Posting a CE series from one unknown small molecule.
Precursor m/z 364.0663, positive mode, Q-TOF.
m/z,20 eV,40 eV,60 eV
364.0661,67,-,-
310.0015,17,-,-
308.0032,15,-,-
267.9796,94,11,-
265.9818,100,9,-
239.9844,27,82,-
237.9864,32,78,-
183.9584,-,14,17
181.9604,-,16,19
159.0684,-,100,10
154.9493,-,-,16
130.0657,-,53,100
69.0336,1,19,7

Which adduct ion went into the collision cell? [M+H]+. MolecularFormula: C16H18BrN3O2. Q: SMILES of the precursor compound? CC(C)(C)c1noc(C2CCN(c3ccccc3Br)C2=O)n1.
